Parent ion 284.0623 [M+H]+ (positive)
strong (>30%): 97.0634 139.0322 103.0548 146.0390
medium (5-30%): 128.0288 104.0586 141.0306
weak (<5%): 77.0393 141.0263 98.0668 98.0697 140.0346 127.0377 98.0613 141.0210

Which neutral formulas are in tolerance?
C6H13ClF3N3O4 (+1.3 ppm), C12H14ClN3OS (+1.5 ppm), C18H6FN3 (+1.6 ppm), C7H9ClF3N7 (-3.5 ppm), C13H12F2NO2P (-8.3 ppm); 39 CHNOPSFCl formulas within 10 ppm
Which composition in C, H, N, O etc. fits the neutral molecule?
C12H14ClN3OS
Key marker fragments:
77.0393 = phenyl
What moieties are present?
benzene ring, aryl chloride
Which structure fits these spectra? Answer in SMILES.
CC(c1ccc(Cl)cc1)S(=O)Cc1nncn1C
Instrument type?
Bruker timsTOF Pro 2
CE:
40 eV
CCS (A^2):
165.5
